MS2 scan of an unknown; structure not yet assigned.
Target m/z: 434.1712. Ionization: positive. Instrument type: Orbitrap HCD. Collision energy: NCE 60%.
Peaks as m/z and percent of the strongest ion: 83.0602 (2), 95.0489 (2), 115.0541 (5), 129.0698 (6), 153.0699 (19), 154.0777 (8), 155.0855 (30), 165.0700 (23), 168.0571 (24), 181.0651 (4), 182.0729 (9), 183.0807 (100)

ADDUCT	[M+H]+
NEUTRAL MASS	433.1638
PRECURSOR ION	C24H24N3O5+
FRAGMENTS	183.0807 C13H11O+; 168.0571 C12H8O+; 155.0855 C12H11+
FORMULA	C24H23N3O5
RDBE	15
CLASS	Benzene and substituted derivatives / Diphenylethers
GROUPS	tertiary amine; nitro; carbamate; benzene ring; piperazine
SMILES	O=C(Oc1ccc([N+](=O)[O-])cc1)N1CCN(Cc2cccc(Oc3ccccc3)c2)CC1
